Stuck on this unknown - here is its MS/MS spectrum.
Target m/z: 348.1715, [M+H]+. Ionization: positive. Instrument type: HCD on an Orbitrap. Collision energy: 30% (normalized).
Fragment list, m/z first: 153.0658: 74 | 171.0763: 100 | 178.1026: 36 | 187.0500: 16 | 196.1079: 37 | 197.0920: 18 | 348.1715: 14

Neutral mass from [M+H]+: 348.1715 - 1.0073 = 347.1642 Da.
How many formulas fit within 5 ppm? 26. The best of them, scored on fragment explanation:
C16H24F3N3S -0.2 ppm, 55%
C18H22FN3O3 -0.9 ppm, 100%
C11H19F2N9O2 +3.6 ppm, 52%
C15H23F2N3O4 -4.1 ppm, 94%
C13H25N5O4S +4.3 ppm, 82%
The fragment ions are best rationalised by C18H22FN3O3 (delta -0.9 ppm, RDBE 9).
Assign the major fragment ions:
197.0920 C9H13N2O3+, loss of C9H10FN
196.1079 C9H14N3O2+, loss of C9H9FO
187.0500 C10H7N2O2+, loss of C8H16FNO
178.1026 C11H13FN+, loss of C7H10N2O3
153.0658 C7H9N2O2+, loss of C11H14FNO
The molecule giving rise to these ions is COCCn1ccc(C(=O)N2CCOC(c3cccc(F)c3)C2C)n1 (C18H22FN3O3).
